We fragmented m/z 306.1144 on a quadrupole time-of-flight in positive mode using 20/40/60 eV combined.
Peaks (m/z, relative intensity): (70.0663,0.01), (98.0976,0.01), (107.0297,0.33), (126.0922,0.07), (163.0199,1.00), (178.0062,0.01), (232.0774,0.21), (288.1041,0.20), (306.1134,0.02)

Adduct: [M+H]+
Neutral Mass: 305.1063
Precursor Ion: C16H17FNO4+
Fragments: 288.1041 C16H15FNO3+, 232.0774 C13H11FNO2+, 163.0199 C9H4FO2+, 126.0922 C7H12NO+, 107.0297 C7H4F+
Neutral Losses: H2O (water) to 288.1041, C3H6O2 (C3H6O2 (methyl acetate or propionic acid)) to 232.0774
Formula: C16H16FNO4
Rdbe: 9
Groups: carboxylic acid; amide; benzene ring; furan; aryl fluoride
Smiles: CC(CN(C(=O)c1cc2cc(F)ccc2o1)C1CC1)C(=O)O
